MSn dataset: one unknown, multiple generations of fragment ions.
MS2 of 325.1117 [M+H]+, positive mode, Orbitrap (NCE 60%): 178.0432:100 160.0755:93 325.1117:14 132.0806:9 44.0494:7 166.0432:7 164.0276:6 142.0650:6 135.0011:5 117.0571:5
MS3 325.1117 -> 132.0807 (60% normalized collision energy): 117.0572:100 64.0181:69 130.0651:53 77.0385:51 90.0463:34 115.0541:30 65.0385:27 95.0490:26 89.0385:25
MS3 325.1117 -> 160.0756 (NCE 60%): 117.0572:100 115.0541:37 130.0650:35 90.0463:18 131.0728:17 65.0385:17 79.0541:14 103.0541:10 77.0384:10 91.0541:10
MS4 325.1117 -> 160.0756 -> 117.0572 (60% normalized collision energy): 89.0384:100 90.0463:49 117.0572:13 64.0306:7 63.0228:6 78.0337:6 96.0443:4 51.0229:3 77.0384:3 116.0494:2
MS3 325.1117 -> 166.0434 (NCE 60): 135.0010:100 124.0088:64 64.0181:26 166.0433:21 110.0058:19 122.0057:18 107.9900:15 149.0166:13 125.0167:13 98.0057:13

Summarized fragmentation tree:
C17H17N4OS+ -(C8H7N3OS)-> C9H10N+
C17H17N4OS+ -(C7H7N3S)-> C10H10NO+ -(C2H3O)-> C8H7N+
C17H17N4OS+ -(C10H9NO)-> C7H8N3S+
FORMULA	C17H16N4OS
SMILES	n1cnc(N2CC3CC(C2)c2cccc(=O)n2C3)c2sccc12
NAME	11-{thieno[3,2-d]pyrimidin-4-yl}-7,11-diazatricyclo[7.3.1.0^{2,7}]trideca-2,4-dien-6-one
